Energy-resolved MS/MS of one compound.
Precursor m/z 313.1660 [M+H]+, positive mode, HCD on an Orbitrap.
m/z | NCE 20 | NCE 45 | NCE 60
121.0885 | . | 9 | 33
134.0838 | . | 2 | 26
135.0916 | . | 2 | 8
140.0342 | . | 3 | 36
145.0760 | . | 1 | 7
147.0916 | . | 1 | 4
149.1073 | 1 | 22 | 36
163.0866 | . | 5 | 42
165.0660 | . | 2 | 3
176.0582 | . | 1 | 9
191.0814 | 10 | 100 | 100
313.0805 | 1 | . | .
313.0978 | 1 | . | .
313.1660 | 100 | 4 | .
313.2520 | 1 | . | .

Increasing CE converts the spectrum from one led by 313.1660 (C17H21N4O2+) to one led by 191.0814 (C10H11N2O2+).
{"fragments": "191.0814 C10H11N2O2+; 163.0866 C9H11N2O+; 149.1073 C9H13N2+; 134.0838 C8H10N2+", "formula": "C17H20N4O2", "smiles": "CCc1cc(N2CCN(c3ccc(C(=O)O)cn3)CC2)ccn1"}
